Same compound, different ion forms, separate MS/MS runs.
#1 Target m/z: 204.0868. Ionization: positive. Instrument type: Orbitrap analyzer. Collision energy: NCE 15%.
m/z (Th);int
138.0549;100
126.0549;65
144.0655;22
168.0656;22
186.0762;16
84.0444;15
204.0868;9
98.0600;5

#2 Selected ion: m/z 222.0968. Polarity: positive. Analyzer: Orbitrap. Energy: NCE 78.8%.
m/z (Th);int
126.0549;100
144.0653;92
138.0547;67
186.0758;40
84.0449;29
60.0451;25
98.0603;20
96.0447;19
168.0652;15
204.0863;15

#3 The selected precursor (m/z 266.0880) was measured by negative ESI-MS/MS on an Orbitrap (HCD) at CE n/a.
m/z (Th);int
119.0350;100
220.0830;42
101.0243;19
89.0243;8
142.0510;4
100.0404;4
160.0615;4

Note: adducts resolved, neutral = 221.0901 from 204.0868 as [M+H-H2O]+, 221.0895 from 222.0968 as [M+H]+, 221.0898 from 266.0880 as [M+HCOO]-.
What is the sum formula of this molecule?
C8H15NO6
Top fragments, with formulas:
from the [M+HCOO]- precursor, 220.0830 C8H14NO6-, 142.0510 C6H8NO3-, 119.0350 C4H7O4-, 101.0243 C4H5O3-, 89.0243 C3H5O3-
In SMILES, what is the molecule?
CC(=O)NC1C(O)OC(CO)C(O)C1O
